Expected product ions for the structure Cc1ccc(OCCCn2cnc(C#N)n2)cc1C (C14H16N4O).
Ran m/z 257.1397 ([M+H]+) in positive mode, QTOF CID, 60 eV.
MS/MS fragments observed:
77.039 (100), 105.070 (33), 91.055 (31), 103.056 (26), 79.054 (18), 107.049 (10), 115.054 (7), 95.036 (7), 133.064 (6), 107.035 (5), 121.064 (4), 92.063 (3), 127.056 (3), 75.024 (2), 80.048 (2)
